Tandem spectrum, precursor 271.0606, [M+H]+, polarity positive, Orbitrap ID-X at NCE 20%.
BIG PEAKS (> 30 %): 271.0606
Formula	C15H10O5
